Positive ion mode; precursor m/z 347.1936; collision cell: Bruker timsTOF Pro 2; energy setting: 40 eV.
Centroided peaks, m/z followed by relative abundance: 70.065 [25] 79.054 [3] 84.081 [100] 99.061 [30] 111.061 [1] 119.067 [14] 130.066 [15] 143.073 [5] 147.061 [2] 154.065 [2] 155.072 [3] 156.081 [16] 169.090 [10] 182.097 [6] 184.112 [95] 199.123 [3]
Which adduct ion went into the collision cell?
[M+H]+
Formula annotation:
C20H24F2N2O
Which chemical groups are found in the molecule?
amide, benzene ring, indole, piperidine
Give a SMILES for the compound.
O=C(C1CCCC(F)(F)C1)N1CCCCC1c1cc2ccccc2[nH]1
Give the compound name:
2-[1-(3,3-difluorocyclohexanecarbonyl)piperidin-2-yl]-1H-indole
